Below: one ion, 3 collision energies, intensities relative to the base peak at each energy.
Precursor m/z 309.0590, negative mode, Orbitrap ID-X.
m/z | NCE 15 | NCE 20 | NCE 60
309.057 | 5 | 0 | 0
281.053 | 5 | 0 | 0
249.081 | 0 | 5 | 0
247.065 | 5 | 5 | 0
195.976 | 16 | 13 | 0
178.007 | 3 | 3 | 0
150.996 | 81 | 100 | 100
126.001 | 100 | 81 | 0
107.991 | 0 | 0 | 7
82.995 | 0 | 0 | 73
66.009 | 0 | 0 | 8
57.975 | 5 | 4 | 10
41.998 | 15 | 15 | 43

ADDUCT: [M-H]-
FORMULA: C11H14N6OS2
SMILES: CCCCn1nnc(NC(=S)NC(=O)c2cccs2)n1
